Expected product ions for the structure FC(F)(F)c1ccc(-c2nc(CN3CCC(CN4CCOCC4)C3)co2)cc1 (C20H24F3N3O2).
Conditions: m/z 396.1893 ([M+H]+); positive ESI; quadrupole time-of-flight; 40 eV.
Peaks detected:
Ion m/z;Int.;Ion
100.076;0.386;C5H10NO+
154.123;0.029;C9H16NO+
171.042;0.726;
198.053;0.601;C10H7F3N+
226.048;1.000;C11H7F3NO+
255.075;0.034;C12H10F3N2O+
309.122;0.520;C16H16F3N2O+
396.190;0.123;C20H25F3N3O2+
Ion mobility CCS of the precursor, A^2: 188.8
